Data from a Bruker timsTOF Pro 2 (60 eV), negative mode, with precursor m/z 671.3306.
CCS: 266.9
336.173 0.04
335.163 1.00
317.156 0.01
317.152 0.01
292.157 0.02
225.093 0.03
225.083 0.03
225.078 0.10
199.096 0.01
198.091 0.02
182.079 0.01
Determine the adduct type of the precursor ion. [2M-H]-. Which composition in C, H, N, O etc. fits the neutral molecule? C18H20N6O. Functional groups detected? amide; benzene ring; pyrazole. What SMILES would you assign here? Cc1nn(C)c(C)c1C(=O)Nc1cccc(-c2nc(C3CC3)n[nH]2)c1.
